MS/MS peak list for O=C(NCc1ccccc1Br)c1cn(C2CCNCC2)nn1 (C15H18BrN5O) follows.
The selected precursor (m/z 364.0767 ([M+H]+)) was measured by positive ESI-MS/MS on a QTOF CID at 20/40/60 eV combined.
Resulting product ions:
82.0662 87 C5H8N+
84.0821 999 C5H10N+
139.1114 22
151.0872 106
168.9657 233 C7H6Br+
185.9918 40 C7H9BrN+
252.9975 63
281.0032 32 C10H10BrN4O+
364.0778 275 C15H19BrN5O+
